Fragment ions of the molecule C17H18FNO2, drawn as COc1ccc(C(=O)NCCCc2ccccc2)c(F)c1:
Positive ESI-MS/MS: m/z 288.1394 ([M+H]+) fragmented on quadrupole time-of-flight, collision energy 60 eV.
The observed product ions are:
75.0243 57
77.0399 158
82.0225 127
91.0554 999
95.0302 459
97.0457 88
110.0170 681
153.0356 704
